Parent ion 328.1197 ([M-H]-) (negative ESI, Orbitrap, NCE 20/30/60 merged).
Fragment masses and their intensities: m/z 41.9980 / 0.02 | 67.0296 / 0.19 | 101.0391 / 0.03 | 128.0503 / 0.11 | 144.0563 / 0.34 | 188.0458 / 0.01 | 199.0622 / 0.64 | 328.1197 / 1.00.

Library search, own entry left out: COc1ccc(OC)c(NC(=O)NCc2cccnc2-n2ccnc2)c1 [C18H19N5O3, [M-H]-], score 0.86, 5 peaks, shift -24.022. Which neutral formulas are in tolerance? C12H25Cl2N3O3 (-1.0 ppm), C14H15F4N5 (+1.9 ppm), C19H15N5O (-2.1 ppm), C13H20ClF4N3 (-3.7 ppm); 20 CHNOPSFCl formulas within 5 ppm. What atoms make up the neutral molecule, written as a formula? C19H15N5O. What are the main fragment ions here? 199.0622 C10H7N4O-, 144.0563 C8H6N3-, 67.0296 C3H3N2-. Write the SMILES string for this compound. O=C(NCc1ccnc(-n2ccnc2)c1)c1cncc2ccccc12.
